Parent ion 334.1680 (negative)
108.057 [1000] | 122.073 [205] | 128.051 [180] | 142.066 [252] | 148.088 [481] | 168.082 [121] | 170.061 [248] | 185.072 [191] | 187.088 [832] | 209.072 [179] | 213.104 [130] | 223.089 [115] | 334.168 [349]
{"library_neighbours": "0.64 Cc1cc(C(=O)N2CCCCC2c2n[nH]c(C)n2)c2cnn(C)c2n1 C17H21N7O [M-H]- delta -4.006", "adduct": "[M-H]-", "candidate_formulas": "C13H26ClF4N3 (+0.4 ppm), C19H21N5O (+2.0 ppm), C8H24ClF2N9O (-2.3 ppm), C15H26FNO6 (+2.6 ppm); 15 CHNOPSFCl formulas within 5 ppm", "formula": "C19H21N5O", "fragments": "187.088 C11H11N2O-; 185.072 C11H9N2O-; 170.061 C11H8NO-; 148.088 C8H10N3-; 142.066 C10H8N-; 128.051 C9H6N-; 122.073 C6H8N3-; 108.057 C5H6N3-", "smiles": "Cc1ccc(N2CC(N(C)C(=O)Cc3c[nH]c4ccccc34)C2)nn1", "instrument": "Orbitrap ID-X", "collision_energy": "NCE 30"}
